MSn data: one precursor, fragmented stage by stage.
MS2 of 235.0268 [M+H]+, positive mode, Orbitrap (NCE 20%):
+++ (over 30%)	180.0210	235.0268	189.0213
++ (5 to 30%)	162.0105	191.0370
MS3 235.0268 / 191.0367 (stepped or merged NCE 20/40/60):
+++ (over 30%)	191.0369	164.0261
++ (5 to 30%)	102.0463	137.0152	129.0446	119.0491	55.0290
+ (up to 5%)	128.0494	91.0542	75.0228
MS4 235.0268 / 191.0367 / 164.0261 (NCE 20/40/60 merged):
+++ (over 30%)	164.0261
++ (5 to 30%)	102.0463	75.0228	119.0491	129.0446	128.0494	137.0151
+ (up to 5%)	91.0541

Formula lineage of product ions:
C11H8ClN2O2+, minus CO2 gives C10H8ClN2+, minus CHN gives C9H7ClN+
Formula	C11H7ClN2O2
Smiles	O=C(O)c1cc(-c2ccccc2Cl)ncn1
